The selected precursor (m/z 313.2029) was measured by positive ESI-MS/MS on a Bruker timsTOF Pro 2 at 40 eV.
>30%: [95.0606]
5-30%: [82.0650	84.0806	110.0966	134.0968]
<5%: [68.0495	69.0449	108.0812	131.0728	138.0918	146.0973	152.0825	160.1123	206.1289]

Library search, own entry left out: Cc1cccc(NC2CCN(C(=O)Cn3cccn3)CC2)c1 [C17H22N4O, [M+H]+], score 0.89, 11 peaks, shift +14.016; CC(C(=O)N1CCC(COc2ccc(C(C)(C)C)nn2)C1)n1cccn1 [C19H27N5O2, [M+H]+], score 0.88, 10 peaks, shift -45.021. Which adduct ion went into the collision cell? [M+H]+. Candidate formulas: C18H24N4O (+2.0 ppm), C14H30ClFN2O2 (-7.6 ppm), C12H29ClN4O3 (+9.0 ppm), C11H29N4O4P (+9.6 ppm); 20 CHNOPSFCl formulas within 10 ppm. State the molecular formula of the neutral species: C18H24N4O. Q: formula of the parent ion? C18H25N4O+. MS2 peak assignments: 146.0973 C10H12N+, 134.0968 C9H12N+, 110.0966 C7H12N+, 95.0606 C5H7N2+, 84.0806 C5H10N+, 82.0650 C5H8N+. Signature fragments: 84.0806 = tetrahydropyridinium (piperidine type). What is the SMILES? c1(C)cccc(NC2CCN(C(=O)C(C)n3cccn3)CC2)c1.
